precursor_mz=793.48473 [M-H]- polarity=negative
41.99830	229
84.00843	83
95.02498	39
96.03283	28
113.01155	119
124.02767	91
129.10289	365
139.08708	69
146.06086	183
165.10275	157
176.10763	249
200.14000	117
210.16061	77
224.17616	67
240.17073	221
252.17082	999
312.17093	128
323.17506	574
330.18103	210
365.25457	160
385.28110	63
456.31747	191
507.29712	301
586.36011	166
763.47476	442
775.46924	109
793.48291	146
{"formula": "C43H66N6O8", "precursor_ion": "C43H65N6O8-", "rdbe": "14", "smiles": "CCN(CC)CCCCC(NC(=O)C(CC(C)C)NC(=O)C(C)NC(=O)C(Cc1ccccc1)NC(=O)c1ccc(C(C)(C)C)cc1)C(=O)NC(CO)C(=O)OC", "instrument": "Orbitrap ID-X, MSn scans merged into one pseudo-MS2", "collision_energy": "stepped or merged NCE 20/30/40/60"}
